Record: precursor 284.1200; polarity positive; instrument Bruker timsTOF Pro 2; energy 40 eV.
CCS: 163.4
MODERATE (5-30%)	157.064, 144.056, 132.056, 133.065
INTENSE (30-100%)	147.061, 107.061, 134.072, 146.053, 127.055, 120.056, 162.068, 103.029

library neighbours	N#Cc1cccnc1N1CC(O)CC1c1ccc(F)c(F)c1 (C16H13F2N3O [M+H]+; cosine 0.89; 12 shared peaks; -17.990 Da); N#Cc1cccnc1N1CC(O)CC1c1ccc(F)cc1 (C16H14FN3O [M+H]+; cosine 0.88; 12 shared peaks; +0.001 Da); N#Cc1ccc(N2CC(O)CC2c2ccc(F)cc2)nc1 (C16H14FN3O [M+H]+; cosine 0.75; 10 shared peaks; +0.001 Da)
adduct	[M+H]+
formula	C16H14FN3O
fragments	162.068 C8H8N3O+, 147.061 C10H8F+, 146.053 C10H7F+, 144.056 C8H6N3+, 133.065 C9H9O+, 120.056 C6H6N3+, 107.061 C6H7N2+, 103.029 C6H3N2+
groups	alcohol, nitrile, benzene ring, pyridine, pyrrolidine, aryl fluoride
smiles	N#Cc1cccnc1N1CC(O)CC1c1cccc(F)c1
